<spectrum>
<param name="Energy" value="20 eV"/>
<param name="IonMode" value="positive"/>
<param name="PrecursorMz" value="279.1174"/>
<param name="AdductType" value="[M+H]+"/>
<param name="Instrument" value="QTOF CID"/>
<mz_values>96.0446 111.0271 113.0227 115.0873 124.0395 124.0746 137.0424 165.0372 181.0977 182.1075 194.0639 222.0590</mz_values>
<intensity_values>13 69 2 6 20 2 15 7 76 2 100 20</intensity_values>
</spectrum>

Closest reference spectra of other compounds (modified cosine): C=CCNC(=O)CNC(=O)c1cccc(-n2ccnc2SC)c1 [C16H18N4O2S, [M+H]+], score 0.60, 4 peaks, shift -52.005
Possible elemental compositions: C12H23O3PS (-1.5 ppm), C22H14 (+2.1 ppm), C14H18N2O2S (+4.4 ppm); 29 CHNOPSFCl formulas within 10 ppm
Elemental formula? C14H18N2O2S
Ion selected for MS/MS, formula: C14H19N2O2S+
Annotate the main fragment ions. 222.0590 C11H12NO2S+, 194.0639 C10H12NOS+, 181.0977 C9H13N2O2+, 165.0372 C9H9OS+, 137.0424 C8H9S+, 124.0395 C6H6NO2+, 111.0271 C6H7S+, 96.0446 C5H6NO+
Translate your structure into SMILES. Cc1ccc(C2CC2C(=O)NCC(=O)NC2CC2)s1
